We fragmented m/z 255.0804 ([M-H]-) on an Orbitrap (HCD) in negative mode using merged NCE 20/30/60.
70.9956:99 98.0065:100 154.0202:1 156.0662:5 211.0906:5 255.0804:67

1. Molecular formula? C11H16N2O3S
2. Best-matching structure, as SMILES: Cc1ncsc1C(=O)NC(C(=O)O)C(C)(C)C
